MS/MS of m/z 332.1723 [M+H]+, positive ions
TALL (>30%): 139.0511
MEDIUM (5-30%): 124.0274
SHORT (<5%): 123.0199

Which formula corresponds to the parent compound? C16H21N5O3
Fragment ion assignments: 139.0511 C6H7N2O2+
Unsaturation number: 9
functional_groups: amide, methoxy, pyrrolidine, pyrazole
Any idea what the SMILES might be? COc1c(C(=O)N2CC3CCCC3(c3nc(C)no3)C2)cnn1C
MS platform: Bruker timsTOF Pro 2
Energy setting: 40 eV
Collision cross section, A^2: 176.7
